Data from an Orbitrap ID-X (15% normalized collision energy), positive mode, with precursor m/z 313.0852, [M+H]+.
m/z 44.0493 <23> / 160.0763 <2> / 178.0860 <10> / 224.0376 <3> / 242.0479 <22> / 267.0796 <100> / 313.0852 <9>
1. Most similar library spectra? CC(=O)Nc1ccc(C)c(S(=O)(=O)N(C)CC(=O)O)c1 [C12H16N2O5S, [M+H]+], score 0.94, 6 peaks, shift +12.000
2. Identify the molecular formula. C13H16N2O5S
3. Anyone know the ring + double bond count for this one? 7
4. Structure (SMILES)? CC(=O)N1CCc2ccc(S(=O)(=O)N(C)CC(=O)O)cc21
